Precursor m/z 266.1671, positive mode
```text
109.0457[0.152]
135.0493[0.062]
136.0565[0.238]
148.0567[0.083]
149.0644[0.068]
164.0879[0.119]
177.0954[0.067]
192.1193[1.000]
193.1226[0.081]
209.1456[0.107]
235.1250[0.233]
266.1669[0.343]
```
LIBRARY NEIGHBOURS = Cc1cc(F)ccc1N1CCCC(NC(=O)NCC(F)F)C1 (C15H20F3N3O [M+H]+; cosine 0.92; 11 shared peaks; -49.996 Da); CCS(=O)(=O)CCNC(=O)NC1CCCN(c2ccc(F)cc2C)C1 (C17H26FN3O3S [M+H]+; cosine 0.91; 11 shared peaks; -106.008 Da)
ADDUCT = [M+H]+
CANDIDATE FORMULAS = C16H24ClN (+0.4 ppm), C14H20FN3O (+3.0 ppm), C12H25FNO2P (-3.3 ppm), C7H17F2N9 (+8.8 ppm), C9H23N5O2S (+9.7 ppm); 10 CHNOPSFCl formulas within 10 ppm
FORMULA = C14H20FN3O
FRAGMENTS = 235.1250 C13H16FN2O+; 192.1193 C12H15FN+; 164.0879 C10H11FN+; 136.0565 C8H7FN+; 109.0457 C7H6F+
SMILES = CNC(=O)NC1CCCN(c2ccc(F)cc2C)C1
INSTRUMENT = Bruker timsTOF Pro 2
COLLISION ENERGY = 20/40/60 eV combined
CCS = 158.2
